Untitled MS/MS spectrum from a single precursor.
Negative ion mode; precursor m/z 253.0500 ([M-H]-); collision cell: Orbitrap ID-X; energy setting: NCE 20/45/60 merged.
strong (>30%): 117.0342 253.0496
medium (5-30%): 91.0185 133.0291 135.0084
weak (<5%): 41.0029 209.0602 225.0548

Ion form [M-H]-; neutral M computed as 253.0500 + 1.0073 = 254.0573.
15 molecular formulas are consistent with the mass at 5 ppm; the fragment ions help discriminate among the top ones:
C9H11N4O3P +1.6 ppm, 97%
C13H12F2OS -1.6 ppm, 87%
C15H10O4 -2.5 ppm, 100%
C6H12FN4O4P -2.9 ppm, 100%
C8H7FN6O3 +3.6 ppm, 97%
Rather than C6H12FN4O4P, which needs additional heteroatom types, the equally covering C15H10O4 is selected (-2.5 ppm, RDBE 11).
Fragment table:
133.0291 C8H5O2-, loss of C7H4O2
117.0342 C8H5O-, loss of C7H4O3
91.0185 C6H3O-, loss of C9H6O3
Give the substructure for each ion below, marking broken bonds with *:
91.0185 *c1ccc(O)cc1
Class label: Phenylpropanoids and polyketides > Flavonoids > Flavones
Which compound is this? 4',5-Dihydroxyflavone, C15H10O4, SMILES c1c(-c2ccc(O)cc2)oc2cccc(O)c2c1=O.
